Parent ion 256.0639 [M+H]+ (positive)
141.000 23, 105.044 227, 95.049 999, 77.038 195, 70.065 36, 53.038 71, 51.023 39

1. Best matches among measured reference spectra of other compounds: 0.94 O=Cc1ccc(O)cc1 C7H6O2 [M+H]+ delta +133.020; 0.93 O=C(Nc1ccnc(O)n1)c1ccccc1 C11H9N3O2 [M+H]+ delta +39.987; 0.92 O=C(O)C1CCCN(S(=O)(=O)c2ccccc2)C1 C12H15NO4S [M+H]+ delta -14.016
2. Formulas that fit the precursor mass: C11H13NO4S (+0.4 ppm), C12H6FN5O (+3.9 ppm), C8H11F2NO6 (+4.6 ppm); 11 CHNOPSFCl formulas within 5 ppm
3. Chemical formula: C11H13NO4S
4. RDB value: 6
5. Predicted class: Organic acids and derivatives / Carboxylic acids and derivatives
6. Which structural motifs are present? carboxylic acid, sulfonamide, benzene ring, pyrrolidine
7. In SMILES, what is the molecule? O=C(O)C1CCCN1S(=O)(=O)c1ccccc1
8. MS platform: Orbitrap ID-X
9. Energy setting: NCE 60
